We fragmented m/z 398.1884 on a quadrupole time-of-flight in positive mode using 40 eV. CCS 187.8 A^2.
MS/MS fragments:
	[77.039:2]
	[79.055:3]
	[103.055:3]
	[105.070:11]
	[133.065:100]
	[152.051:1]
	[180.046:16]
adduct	[M+H]+
formula	C22H24FN3O3
groups	amide, benzene ring, piperazine, aryl fluoride
smiles	CCc1ccc(C(=O)N2CCN(C(=O)c3cc(NC(C)=O)ccc3F)CC2)cc1
